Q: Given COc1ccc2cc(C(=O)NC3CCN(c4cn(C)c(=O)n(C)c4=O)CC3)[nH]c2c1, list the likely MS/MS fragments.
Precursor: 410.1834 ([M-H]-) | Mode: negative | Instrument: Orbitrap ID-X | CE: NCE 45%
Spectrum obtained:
BIG PEAKS (30-100%) at m/z 131.0369 395.1601 [C20H21N5O4-].
MID-SIZE PEAKS (5-30%) at m/z 174.0426 146.0604 41.9979 [CNO-] 189.0661 [C10H9N2O2-].
SMALL PEAKS (0-5%) at m/z 410.1840 [C21H24N5O4-].
